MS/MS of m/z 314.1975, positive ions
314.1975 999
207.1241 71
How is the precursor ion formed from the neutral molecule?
[M+H]+
Neutral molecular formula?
C17H23N5O
Top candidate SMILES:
CCCCN(C)c1ncc(C(=O)NCc2ccccc2)c(N)n1
Name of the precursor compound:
4-AMINO-N-BENZYL-2-[BUTYL(METHYL)AMINO]PYRIMIDINE-5-CARBOXAMIDE
Instrument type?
Orbitrap ID-X
Which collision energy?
20% (normalized)
